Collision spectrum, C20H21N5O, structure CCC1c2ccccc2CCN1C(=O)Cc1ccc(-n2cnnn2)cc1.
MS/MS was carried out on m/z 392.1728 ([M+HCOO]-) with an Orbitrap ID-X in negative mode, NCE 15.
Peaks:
M/Z | Relative
---: | ---:
44.9977 | 100
157.0401 | 24
318.1609 | 5
346.1657 | 82
